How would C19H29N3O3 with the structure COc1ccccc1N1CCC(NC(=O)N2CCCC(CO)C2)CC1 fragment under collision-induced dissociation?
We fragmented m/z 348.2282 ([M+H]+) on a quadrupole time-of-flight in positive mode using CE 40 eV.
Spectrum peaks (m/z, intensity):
m/z | Int.
----- | -----
81.070 | 0.03
88.040 | 0.09
98.097 | 0.10
116.107 | 0.05
120.044 | 0.02
121.053 | 0.04
134.061 | 0.04
136.076 | 0.30
142.087 | 0.13
148.076 | 0.03
162.092 | 0.15
174.092 | 0.05
175.100 | 0.04
188.108 | 0.10
190.123 | 0.83
225.161 | 0.08
233.129 | 1.00
